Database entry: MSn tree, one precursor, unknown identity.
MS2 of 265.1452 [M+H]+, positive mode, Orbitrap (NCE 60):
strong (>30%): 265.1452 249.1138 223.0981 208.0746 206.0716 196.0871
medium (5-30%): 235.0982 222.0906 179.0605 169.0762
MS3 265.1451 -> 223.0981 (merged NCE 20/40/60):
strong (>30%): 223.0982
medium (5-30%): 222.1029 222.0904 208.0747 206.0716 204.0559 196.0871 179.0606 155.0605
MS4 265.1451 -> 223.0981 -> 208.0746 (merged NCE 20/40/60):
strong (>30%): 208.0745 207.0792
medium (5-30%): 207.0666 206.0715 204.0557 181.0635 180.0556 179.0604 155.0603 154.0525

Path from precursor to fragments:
C16H17N4+ -(C3H6)-> C13H11N4+ -(CH3)-> C12H8N4+
Question: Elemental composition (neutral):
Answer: C16H16N4
Question: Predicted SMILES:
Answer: CC1CCc2nc(N)c(C#N)c(-c3cccnc3)c2C1
